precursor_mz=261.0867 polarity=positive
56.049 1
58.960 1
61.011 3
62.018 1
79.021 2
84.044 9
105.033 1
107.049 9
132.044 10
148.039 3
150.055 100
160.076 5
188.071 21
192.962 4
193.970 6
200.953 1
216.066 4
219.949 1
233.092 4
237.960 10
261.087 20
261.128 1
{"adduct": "[M+H]+", "formula": "C13H12N2O4", "fragments": "188.071 C11H10NO2+, 150.055 C8H8NO2+, 132.044 C8H6NO+, 107.049 C7H7O+, 84.044 C4H6NO+", "smiles": "O=C1CCC(N2Cc3ccc(O)cc3C2=O)C(=O)N1", "instrument": "Orbitrap ID-X", "collision_energy": "merged NCE 15/20/60"}
